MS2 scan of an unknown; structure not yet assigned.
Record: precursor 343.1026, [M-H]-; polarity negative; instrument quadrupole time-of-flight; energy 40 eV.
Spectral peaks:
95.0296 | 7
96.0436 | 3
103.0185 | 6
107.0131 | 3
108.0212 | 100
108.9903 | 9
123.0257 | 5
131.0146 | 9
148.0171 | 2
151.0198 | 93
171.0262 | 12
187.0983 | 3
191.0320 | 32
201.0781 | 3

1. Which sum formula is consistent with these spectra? C14H15F3N4O3
2. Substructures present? amide; benzene ring; trifluoromethyl
3. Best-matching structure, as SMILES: Cc1nc(NC(=O)COc2ccccc2OCC(F)(F)F)n(C)n1
